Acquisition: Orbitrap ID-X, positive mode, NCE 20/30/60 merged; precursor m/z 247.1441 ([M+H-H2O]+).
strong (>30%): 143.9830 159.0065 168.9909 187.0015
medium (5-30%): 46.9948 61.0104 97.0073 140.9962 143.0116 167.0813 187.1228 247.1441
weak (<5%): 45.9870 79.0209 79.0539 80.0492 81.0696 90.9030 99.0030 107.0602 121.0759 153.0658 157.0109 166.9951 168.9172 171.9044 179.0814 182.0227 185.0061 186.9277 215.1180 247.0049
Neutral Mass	264.1474
Precursor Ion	C14H19N2O2+
Fragments	187.1228 C12H15N2+; 179.0814 C9H11N2O2+; 167.0813 C8H11N2O2+; 81.0696 C6H9+; 80.0492 C5H6N+
Formula	C14H20N2O3
Rdbe	6
Smiles	C1CC(O)C(CN(C)c2cccc(C(=O)OC)n2)C1
